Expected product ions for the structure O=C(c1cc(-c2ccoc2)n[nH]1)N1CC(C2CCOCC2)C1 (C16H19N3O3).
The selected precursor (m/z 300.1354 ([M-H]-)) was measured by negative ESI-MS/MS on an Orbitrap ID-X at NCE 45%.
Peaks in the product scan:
> 30 %: m/z 188.0458, 300.1348
5–30 %: m/z 41.9981, 133.0401, 160.0510, 161.0350, 272.1395
≤ 5 %: m/z 92.0136
